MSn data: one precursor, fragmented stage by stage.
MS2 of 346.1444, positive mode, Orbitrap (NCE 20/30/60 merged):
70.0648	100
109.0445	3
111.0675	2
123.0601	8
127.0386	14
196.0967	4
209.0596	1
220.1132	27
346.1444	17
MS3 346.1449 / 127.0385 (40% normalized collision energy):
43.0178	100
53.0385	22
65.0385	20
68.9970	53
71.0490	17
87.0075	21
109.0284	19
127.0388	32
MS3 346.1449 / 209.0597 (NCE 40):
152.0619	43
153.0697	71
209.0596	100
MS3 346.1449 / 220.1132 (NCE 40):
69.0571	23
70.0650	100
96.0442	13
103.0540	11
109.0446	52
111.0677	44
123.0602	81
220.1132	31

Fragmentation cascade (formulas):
C19H21FNO4+, minus C13H14FNO gives C6H7O3+
C19H21FNO4+, minus C6H6O3 gives C13H15FNO+
Q: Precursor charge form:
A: [M+H]+
Q: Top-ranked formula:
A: C19H20FNO4
Q: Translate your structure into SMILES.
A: Cc1cc(OC2CCN(C(=O)CCc3ccccc3F)C2)cc(=O)o1
